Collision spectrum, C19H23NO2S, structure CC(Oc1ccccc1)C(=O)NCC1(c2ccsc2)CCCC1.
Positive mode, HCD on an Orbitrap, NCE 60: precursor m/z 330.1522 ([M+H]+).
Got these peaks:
>30%:
97.0103 / 121.0645
5-30%:
81.0695 / 93.0696 / 95.0488 / 108.0440
<5%:
53.0384 / 56.0493 / 67.0539 / 77.0383 / 86.0597 / 91.0539 / 98.0960 / 103.0538 / 111.0260
